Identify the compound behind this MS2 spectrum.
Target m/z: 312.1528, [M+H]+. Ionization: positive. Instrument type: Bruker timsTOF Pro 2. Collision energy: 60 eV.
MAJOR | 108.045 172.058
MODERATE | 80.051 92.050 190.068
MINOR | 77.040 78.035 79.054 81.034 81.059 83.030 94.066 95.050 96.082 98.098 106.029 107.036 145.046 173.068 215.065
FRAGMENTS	172.058 C8H8F2NO+, 108.045 C6H6NO+
FORMULA	C15H19F2N3O2
GROUPS	urea, pyridine
NAME	N-{[4-(2,2-difluoroethoxy)pyridin-2-yl]methyl}-4-methylidenepiperidine-1-carboxamide
SMILES	C=C1CCN(C(=O)NCc2cc(OCC(F)F)ccn2)CC1
